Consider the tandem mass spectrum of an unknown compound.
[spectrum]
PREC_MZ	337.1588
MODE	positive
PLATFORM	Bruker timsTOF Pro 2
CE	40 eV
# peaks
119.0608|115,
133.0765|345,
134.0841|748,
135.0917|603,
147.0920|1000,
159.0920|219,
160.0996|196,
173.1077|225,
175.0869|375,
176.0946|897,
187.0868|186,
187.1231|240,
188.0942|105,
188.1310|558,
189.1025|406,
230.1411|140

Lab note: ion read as [M+H]+, so M = 337.1588 - 1.0073 = 336.1515 Da.
51 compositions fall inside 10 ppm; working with C17H24N2O3S (+2.3 ppm; RDBE 7).
Breaking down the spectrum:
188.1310 C12H16N2+, loss of C5H9O3S
176.0946 C10H12N2O+, loss of C7H13O2S
147.0920 C9H11N2+, loss of C8H14O3S
135.0917 C8H11N2+, loss of C9H14O3S
134.0841 C8H10N2+, loss of C9H15O3S
Candidate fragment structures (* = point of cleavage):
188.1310 *N1CCN(CC2CC2)c2ccccc21
147.0920 *CN1CCN(*)c2ccccc21
135.0917 *N1CCN(*)c2ccccc21
134.0841 *N1CCN(*)c2ccccc21
The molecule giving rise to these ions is CCCS(=O)(=O)CC(=O)N1CCN(CC2CC2)c2ccccc21 (C17H24N2O3S).
